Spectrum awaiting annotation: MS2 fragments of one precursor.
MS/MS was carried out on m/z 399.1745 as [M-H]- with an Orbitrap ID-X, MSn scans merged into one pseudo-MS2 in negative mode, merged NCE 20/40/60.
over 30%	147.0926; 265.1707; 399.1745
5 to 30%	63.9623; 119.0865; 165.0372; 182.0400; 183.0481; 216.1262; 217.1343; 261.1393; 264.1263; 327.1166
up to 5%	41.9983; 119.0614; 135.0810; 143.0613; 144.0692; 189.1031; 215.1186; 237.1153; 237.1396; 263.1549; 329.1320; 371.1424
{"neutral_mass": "400.1821", "fragments": "217.1343 C13H17N2O-; 216.1262 C13H16N2O-; 183.0481 C9H11O2S-; 147.0926 C9H11N2-; 63.9623 O2S-", "diagnostic_ions": "41.9983 = cyanate", "formula": "C22H28N2O3S", "rdbe": "10", "smiles": "Cc1cc(C)c(S(=O)(=O)Nc2ccc3c(c2)N(C(=O)C(C)C)CCC3)cc1C"}
